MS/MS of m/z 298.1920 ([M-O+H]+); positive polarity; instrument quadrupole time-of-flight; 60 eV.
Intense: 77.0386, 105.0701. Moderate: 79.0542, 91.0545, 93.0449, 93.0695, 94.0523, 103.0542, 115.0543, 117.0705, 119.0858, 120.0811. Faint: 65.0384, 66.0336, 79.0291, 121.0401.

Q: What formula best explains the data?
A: C18H23N3O2
Q: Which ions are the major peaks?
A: 105.0701 C8H9+, 103.0542 C8H7+, 91.0545 C7H7+, 79.0542 C6H7+, 77.0386 C6H5+
Q: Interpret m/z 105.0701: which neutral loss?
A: C10H15N3O
Q: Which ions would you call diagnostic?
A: 91.0545 = benzyl/tropylium; 77.0386 = phenyl
Q: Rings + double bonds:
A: 9
Q: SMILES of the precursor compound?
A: O=C(NCC(=O)N(C1CC1)C1CCc2ccccc21)NC1CC1
